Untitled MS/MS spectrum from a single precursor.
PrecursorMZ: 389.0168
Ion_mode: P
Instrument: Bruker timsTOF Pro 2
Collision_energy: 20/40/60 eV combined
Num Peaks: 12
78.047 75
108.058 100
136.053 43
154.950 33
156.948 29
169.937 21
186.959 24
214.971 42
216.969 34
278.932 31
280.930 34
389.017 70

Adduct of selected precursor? [M+H]+
Identify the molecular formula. C14H17BrN2O4S
2D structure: COc1cc(S(=O)(=O)n2ccnc2C(C)C)c(OC)cc1Br
